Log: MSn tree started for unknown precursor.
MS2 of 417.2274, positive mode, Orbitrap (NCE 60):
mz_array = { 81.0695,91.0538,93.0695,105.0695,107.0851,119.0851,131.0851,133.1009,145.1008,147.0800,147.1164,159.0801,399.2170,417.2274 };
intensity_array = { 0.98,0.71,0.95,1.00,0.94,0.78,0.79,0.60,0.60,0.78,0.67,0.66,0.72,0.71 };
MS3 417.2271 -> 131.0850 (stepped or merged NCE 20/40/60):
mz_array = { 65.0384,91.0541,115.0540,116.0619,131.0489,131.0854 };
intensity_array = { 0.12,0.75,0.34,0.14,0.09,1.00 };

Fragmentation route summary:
C24H33O6+ -(C14H22O6)-> C10H11+
1. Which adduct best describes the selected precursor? [M+H]+
2. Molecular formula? C24H32O6
3. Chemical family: Steroids and steroid derivatives
4. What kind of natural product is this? Terpenoids > Steroids > Bufadienolides
5. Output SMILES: CC12CCC(O)CC1CCC1C2C(=O)C(O)C2(C)C(c3ccc(=O)oc3)CCC12O
